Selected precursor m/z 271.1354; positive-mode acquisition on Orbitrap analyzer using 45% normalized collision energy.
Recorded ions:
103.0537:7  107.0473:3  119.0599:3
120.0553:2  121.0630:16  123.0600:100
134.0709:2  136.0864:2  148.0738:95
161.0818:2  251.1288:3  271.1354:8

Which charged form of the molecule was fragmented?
[M+H]+
MONOISOTOPIC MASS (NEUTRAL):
270.1281
Formula:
C15H15FN4
Which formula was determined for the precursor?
C15H16FN4+
Top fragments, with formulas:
148.0738 C7H8N4+, 123.0600 C8H8F+, 103.0537 C8H7+
Assigned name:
N-[(2-fluoro-5-methylphenyl)methyl]-3-methyl-1H-pyrazolo[3,4-b]pyridin-5-amine
What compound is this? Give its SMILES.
Cc1ccc(F)c(CNc2cnc3n[nH]c(C)c3c2)c1
